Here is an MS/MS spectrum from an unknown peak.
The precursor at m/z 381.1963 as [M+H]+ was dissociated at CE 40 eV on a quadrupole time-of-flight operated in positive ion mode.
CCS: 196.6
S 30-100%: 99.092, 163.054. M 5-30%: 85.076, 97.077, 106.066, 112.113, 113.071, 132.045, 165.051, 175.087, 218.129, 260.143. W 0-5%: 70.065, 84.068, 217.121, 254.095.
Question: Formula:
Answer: C18H28N4O3S
Question: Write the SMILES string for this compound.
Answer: O=C(CN1CCN(S(=O)(=O)N2CCCCCC2)CC1)Nc1ccccc1
